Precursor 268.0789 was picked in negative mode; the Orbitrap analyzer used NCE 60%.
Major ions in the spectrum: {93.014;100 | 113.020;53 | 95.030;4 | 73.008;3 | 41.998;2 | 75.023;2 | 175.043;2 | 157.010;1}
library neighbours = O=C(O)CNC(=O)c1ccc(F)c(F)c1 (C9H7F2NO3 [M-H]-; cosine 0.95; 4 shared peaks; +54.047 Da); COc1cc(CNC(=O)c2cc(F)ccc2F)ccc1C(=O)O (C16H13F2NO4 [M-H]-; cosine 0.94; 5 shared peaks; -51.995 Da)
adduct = [M-H]-
formula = C13H13F2NO3
diagnostic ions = 41.998 = cyanate
smiles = c1cc(F)c(C(=O)NC2(C(=O)O)CCCC2)cc1F
